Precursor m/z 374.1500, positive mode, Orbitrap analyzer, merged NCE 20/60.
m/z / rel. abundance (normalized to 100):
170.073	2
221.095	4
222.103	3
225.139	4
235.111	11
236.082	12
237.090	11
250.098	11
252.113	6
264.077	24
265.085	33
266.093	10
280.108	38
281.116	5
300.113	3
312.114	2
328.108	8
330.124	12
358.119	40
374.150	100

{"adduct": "[M+H]+", "formula": "C22H19N3O3", "smiles": "COc1cc2ncnc(Nc3ccc(Oc4ccccc4)cc3)c2cc1OC"}
